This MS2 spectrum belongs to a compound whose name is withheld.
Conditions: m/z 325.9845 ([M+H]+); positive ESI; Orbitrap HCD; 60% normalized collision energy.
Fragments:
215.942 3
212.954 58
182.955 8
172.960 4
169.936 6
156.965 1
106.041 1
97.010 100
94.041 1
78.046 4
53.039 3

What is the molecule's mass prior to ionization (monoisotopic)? 324.9772
What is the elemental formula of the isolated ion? C13H13BrNO2S+
Which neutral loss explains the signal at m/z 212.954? C5H7NS
What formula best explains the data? C13H12BrNO2S
Rings/DBs: 8
Best-matching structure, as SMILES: c1(Br)ccc(OC)c(C(=O)NCc2cccs2)c1
